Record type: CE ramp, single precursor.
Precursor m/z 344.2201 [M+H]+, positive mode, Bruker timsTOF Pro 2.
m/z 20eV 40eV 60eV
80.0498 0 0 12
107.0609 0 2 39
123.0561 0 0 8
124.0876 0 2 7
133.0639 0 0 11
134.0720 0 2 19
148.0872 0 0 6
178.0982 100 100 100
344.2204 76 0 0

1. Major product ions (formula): 178.0982 C9H12N3O+, 134.0720 C7H8N3+, 107.0609 C6H7N2+
2. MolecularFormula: C17H25N7O
3. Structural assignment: CCc1nc2n(n1)CC(NCc1cnc(N3CCOCC3)nc1)CC2
